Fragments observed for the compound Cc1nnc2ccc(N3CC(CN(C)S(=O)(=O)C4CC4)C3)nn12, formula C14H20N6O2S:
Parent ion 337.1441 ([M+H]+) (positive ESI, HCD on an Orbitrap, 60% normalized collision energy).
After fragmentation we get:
231.135	108	C11H15N6+
190.109	54	C9H12N5+
188.093	835	C9H10N5+
162.090	260
162.077	999	C7H8N5+
161.082	263	C8H9N4+
160.087	87
147.066	67	C7H7N4+
135.066	382	C6H7N4+
134.058	101	C6H6N4+
120.068	38
120.055	39
119.060	90
110.071	41
109.063	41
57.045	48
